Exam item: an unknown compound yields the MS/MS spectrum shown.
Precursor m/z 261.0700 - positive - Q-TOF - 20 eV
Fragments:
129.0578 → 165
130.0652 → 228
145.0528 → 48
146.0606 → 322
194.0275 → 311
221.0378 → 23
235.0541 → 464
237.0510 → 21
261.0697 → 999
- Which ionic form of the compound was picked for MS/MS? [M+H]+
- PRECURSOR_FORMULA: C13H13N2O2S+
- What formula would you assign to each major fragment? 235.0541 C11H11N2O2S+, 194.0275 C9H8NO2S+, 130.0652 C9H8N+
- m/z 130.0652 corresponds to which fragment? C9H8N+
- Which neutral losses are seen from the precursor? C2H2 (acetylene) to 235.0541
- Neutral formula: C13H12N2O2S
- Putative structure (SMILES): C#CCN(C)S(=O)(=O)c1cccc2cnccc12
